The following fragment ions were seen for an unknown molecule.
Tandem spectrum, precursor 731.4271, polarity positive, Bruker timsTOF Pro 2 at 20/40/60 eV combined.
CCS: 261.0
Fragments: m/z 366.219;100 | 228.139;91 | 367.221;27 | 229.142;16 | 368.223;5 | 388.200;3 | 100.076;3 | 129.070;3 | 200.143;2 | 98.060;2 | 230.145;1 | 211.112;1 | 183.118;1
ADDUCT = [2M+H]+
FORMULA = C22H27N3O2
SMILES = Cc1noc(C2CC2)c1NC(=O)N1CCCC1C1CCCc2ccccc21
